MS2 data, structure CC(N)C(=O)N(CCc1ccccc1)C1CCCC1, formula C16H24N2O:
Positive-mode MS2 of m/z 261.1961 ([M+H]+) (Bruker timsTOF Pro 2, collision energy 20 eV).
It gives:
105.071 6 C8H9+
122.097 5 C8H12N+
190.160 100 C13H20N+
193.135 2 C11H17N2O+
261.197 9 C16H25N2O+
